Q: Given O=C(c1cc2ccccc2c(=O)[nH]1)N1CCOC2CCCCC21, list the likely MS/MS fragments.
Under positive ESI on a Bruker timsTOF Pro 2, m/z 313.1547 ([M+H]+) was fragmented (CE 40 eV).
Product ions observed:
W (0-5%): 117.034
M (5-30%): 89.039 / 171.056 [C10H7N2O+] / 172.040 [C10H6NO2+] / 215.082 [C12H11N2O2+]
S (30-100%): 144.045 [C9H6NO+]
